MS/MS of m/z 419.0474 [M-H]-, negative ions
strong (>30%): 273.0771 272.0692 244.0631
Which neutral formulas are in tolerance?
C22H14Cl2N4O (+0.5 ppm), C9H21Cl2F2N4O6P (+0.7 ppm), C15H20Cl2F2O7 (-1.8 ppm), C20H10ClFN6O2 (+2.1 ppm), C11H15F3N4O8S (-3.8 ppm); 161 CHNOPSFCl formulas within 5 ppm
Q: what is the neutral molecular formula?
C22H14Cl2N4O
MS2 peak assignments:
273.0771 C16H9N4O-
Structural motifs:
amide, benzene ring, indole, pyrazole, aryl chloride
Candidate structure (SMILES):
O=C(Nc1ccc2[nH]nc(-c3ccc4[nH]ccc4c3)c2c1)c1c(Cl)cccc1Cl
Which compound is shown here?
MD2-TLR4-IN-1
Instrument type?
Orbitrap ID-X
Energy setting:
NCE 60
